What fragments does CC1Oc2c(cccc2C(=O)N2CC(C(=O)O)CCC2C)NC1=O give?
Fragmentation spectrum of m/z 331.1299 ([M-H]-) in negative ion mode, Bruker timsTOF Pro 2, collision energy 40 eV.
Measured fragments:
108.0443 <12> = C6H6NO-; 134.0255 <8> = C7H4NO2-; 144.0452 <27> = C9H6NO-; 147.0320 <14>; 162.0558 <100> = C9H8NO2-; 233.1319 <6> = C13H17N2O2-; 245.0940 <6> = C13H13N2O3-; 287.1393 <94> = C16H19N2O3-
CCS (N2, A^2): 184.4
